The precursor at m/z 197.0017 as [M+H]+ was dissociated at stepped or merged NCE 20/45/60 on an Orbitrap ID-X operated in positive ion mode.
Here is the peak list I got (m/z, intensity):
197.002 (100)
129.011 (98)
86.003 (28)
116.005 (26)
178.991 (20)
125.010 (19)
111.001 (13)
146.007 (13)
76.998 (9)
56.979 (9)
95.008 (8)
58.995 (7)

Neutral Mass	195.9943
Precursor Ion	C7H5N2O3S+
Fragments	178.991 C7H3N2O2S+
Neutral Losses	H2O (water) to 178.991
Formula	C7H4N2O3S
Rdbe	7
Groups	carboxylic acid; thiazole; pyrimidine
Smiles	O=C(O)c1cnc2sccn2c1=O
